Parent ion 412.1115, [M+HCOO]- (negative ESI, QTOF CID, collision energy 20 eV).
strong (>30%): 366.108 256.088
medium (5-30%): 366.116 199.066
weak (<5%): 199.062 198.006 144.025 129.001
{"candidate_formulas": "C12H25ClF3N3S2 (+0.7 ppm), C15H21N5O2S2 (-1.0 ppm), C10H22ClN9S2 (+1.3 ppm), C9H18ClF4N7O2 (-3.7 ppm); 108 CHNOPSFCl formulas within 10 ppm", "formula": "C15H21N5O2S2", "groups": "amide, thioether, morpholine, thiophene", "smiles": "C(Sc1nnc(N2CCOCC2)n1C)C(=O)NCCc1cccs1", "name": "2-{[4-methyl-5-(morpholin-4-yl)-4H-1,2,4-triazol-3-yl]sulfanyl}-N-[2-(thiophen-2-yl)ethyl]acetamide"}
